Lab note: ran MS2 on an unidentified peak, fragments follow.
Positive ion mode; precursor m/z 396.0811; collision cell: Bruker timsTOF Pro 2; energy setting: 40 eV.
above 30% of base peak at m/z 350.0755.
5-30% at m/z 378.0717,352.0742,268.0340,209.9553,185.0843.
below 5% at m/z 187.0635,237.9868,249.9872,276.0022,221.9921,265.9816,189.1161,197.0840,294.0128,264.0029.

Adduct [M+H]+ -> M = 396.0811 - 1.0073 = 395.0738 Da
The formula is C18H22BrNO4 (+1.5 ppm, RDBE 8).
Observed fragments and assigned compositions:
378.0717 C18H21BrNO3+, loss of water (H2O)
350.0755 C17H21BrNO2+, loss of formic acid (or H2O + CO) (CH2O2)
268.0340 C12H15BrNO+, loss of C6H8O3
237.9868 C10H9BrNO+, loss of C8H14O3
209.9553 C8H5BrNO+, loss of C10H18O3
187.0635 C11H9NO2+, loss of C7H14BrO2
185.0843 C12H11NO+, loss of C6H12BrO3
Suggested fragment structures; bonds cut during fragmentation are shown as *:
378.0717 *C(=O)CC(C)CC(=O)N1CC2(CCOCC2)c2ccc(Br)cc21
350.0755 *CC(C)CC(=O)N1CC2(CCOCC2)c2ccc(Br)cc21
268.0340 *N1CC2(CCOCC2)c2ccc(Br)cc21
185.0843 *c1ccc2c(c1)N(*)CC21CCOCC1
Formula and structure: C18H22BrNO4; OC(=O)CC(C)CC(=O)N1CC2(CCOCC2)c2ccc(Br)cc21
